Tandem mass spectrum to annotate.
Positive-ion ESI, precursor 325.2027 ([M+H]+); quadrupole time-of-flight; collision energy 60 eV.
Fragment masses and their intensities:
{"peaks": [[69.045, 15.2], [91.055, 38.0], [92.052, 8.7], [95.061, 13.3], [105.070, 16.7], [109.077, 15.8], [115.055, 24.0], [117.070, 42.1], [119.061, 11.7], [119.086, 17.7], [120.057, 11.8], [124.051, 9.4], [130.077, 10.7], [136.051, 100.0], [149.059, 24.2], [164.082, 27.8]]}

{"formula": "C19H24N4O", "smiles": "c1cccc2c1CCN(C(=O)Nc1cn(C)nc1C1CC1)CCC2"}
